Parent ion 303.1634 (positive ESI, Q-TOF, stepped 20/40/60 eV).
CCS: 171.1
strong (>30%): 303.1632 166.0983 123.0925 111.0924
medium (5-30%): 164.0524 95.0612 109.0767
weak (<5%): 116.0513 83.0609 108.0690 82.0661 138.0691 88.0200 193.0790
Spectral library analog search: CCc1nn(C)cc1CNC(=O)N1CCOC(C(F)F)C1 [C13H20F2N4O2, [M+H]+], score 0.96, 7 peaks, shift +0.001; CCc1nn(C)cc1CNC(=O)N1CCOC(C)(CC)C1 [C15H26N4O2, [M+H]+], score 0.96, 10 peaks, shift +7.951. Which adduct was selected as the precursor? [M+H]+. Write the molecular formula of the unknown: C13H20F2N4O2. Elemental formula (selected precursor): C13H21F2N4O2+. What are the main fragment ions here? 164.0524 C6H8F2NO2+; 116.0513 C5H7FNO+; 111.0924 C6H11N2+. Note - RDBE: 5. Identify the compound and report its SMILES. CCc1nn(C)cc1CNC(=O)N1CCC(OC(F)F)C1.
